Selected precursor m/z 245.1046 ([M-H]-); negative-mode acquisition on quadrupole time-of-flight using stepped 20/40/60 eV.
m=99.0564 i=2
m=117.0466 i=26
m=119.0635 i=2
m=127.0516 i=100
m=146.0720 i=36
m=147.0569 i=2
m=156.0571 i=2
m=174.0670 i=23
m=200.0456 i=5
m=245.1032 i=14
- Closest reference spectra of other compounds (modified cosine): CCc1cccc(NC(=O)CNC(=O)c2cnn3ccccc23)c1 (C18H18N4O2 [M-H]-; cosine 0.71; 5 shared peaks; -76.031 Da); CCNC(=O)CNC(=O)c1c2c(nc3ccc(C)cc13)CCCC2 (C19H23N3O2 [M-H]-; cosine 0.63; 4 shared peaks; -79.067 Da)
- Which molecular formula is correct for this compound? C12H14N4O2
- Major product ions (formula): 146.0720 C8H8N3-; 127.0516 C5H7N2O2-; 117.0466 C7H5N2-
- Output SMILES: CCNC(=O)CNC(=O)c1ccc(C#N)c(C)n1
